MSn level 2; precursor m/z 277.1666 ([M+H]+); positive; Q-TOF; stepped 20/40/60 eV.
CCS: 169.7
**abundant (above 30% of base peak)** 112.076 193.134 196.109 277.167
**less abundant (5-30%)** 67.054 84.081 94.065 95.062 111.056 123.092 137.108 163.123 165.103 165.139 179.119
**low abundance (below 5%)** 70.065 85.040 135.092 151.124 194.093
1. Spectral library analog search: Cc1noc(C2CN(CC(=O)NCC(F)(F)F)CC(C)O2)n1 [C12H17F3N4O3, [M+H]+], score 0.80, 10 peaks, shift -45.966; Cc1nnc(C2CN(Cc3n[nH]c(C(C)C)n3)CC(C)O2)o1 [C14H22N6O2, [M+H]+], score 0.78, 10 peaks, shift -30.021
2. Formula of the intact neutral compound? C14H20N4O2
3. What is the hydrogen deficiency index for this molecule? 7
4. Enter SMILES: Cc1nnc(C2CN(CC3(C#N)CCC3)CC(C)O2)o1
